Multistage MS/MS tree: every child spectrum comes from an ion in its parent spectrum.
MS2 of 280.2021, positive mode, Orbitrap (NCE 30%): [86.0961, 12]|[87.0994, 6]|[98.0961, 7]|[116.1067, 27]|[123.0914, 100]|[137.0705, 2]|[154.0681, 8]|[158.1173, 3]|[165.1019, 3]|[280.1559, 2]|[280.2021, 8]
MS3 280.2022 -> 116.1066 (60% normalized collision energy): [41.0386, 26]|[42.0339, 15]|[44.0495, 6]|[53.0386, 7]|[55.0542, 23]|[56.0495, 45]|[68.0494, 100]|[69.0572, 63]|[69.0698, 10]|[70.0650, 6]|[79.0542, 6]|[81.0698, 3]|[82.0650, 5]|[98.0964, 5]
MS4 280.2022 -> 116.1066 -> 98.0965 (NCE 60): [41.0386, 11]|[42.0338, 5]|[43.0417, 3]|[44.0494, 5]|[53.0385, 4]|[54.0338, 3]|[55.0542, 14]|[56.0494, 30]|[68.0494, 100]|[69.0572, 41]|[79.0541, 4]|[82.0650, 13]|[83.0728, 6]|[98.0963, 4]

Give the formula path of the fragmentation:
C15H26N3O2+ -(C9H12N2O)-> C6H14NO+ -(H2O)-> C6H12N+
Fragmented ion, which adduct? [M+H]+
Molecular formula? C15H25N3O2
Enter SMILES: CCC1CN(C(=O)CC(C)c2c(C)n[nH]c2C)CC1O
